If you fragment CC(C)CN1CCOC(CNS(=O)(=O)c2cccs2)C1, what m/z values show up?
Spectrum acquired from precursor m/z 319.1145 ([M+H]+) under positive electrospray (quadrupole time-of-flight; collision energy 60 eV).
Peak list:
70.0662 3 [C4H8N+] / 70.9959 2 / 74.0606 3 [C3H8NO+] / 80.0501 3 [C5H6N+] / 82.0659 3 [C5H8N+] / 82.9957 27 [C4H3S+] / 85.0529 5 [C4H7NO+] / 86.0605 3 [C4H8NO+] / 88.0761 4 [C4H10NO+] / 98.0612 5 [C5H8NO+] / 98.0966 3 [C6H12N+] / 98.9907 49 / 100.0765 45 [C5H10NO+] / 112.0761 4 [C6H10NO+] / 146.9576 100 [C4H3O2S2+]
